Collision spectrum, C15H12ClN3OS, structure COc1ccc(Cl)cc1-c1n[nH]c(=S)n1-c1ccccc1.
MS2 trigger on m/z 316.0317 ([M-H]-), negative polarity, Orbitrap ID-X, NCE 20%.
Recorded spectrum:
strong (>30%): 316.031 [C15H11ClN3OS-]
medium (5-30%): 57.975
weak (<5%): 284.059 301.009 [C14H8ClN3OS-]
